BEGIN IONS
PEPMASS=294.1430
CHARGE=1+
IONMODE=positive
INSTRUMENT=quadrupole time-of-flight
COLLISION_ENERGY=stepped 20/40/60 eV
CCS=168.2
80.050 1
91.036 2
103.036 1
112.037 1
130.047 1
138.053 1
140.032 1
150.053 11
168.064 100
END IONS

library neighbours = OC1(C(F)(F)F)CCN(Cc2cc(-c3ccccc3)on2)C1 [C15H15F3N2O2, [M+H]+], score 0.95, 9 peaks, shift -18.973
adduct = [M+H]+
candidate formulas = C12H18F3N3O2 (+2.1 ppm), C9H20ClN7O2 (-3.3 ppm), C17H21ClFN (+3.6 ppm); 18 CHNOPSFCl formulas within 10 ppm
formula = C12H18F3N3O2
smiles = CC(C)(C)c1noc(CN2CCC(O)(C(F)(F)F)C2)n1
